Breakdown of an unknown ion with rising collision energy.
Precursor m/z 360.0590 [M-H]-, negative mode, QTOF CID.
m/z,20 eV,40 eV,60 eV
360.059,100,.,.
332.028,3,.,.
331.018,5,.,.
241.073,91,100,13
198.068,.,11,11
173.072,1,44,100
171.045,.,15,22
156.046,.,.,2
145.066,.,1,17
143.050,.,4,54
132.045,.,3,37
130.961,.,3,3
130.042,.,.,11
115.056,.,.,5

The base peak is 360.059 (C15H14N5O2S2-) when the collision energy is low and 173.072 (C10H9N2O-) when it is high.
Question: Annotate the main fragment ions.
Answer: 198.068 C11H8N3O-, 173.072 C10H9N2O-
Question: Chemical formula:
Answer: C15H15N5O2S2
Question: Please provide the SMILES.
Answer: CCSc1nnc(NC(=O)c2cc(-c3cc(C)ccc3O)n[nH]2)s1
Question: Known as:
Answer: N-[5-(ethylsulfanyl)-1,3,4-thiadiazol-2-yl]-3-(2-hydroxy-5-methylphenyl)-1H-pyrazole-5-carboxamide
